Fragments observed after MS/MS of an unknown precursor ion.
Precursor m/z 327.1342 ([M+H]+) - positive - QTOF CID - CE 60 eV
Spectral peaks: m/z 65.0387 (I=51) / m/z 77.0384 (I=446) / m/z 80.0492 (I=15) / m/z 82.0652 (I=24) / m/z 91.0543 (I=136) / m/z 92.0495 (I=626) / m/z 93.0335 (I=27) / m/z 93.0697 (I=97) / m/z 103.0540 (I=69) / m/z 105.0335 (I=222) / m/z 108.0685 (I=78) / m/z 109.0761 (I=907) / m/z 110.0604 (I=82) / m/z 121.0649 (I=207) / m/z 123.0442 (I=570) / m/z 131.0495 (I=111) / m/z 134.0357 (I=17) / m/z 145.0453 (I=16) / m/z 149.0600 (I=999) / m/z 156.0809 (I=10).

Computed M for [M+H]+: 327.1342 - 1.0073 = 326.1269
A 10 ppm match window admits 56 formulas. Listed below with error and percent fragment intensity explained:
C18H18N2O4 +0.8 ppm, 100%
C11H18N8O2S -1.3 ppm, 100%
C15H19FN2O5 -2.7 ppm, 100%
C13H19ClN6O2 +3.4 ppm, 100%
Rather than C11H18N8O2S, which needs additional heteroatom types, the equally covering C18H18N2O4 is selected (+0.8 ppm, RDBE 11).
With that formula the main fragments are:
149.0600 C9H9O2+, loss of C9H10N2O2
131.0495 C9H7O+, loss of C9H12N2O3
123.0442 C7H7O2+, loss of C11H12N2O2
121.0649 C8H9O+, loss of C10H10N2O3
109.0761 C6H9N2+, loss of C12H10O4
105.0335 C7H5O+, loss of C11H14N2O3
92.0495 C6H6N+, loss of C12H13NO4
91.0543 C7H7+, loss of C11H12N2O4; benzyl/tropylium
77.0384 C6H5+, loss of C12H14N2O4; phenyl
Fragment-to-structure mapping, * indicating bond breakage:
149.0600 *Cc1ccc2c(c1)OCCO2
109.0761 *Nc1cccc(N*)c1
77.0384 *c1cccc(*)c1
Final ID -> CC(=O)Nc1cccc(NC(=O)Cc2ccc3c(c2)OCCO3)c1 | C18H18N2O4
Similar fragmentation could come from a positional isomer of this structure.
